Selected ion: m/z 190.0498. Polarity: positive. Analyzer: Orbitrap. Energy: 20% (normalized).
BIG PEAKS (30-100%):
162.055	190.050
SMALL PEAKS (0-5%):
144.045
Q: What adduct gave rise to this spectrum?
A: [M+H]+
Q: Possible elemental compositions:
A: C10H7NO3 (-0.4 ppm), C8H9F2NS (+0.8 ppm), C5H8ClN5O (+4.2 ppm)
Q: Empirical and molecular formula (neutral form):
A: C10H7NO3
Q: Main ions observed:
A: 162.055 C9H8NO2+
Q: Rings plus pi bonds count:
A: 8
Q: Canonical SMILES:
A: O=C(O)c1cc(=O)c2ccccc2[nH]1
Q: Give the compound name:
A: kynurenic acid
Q: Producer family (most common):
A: Hominidae
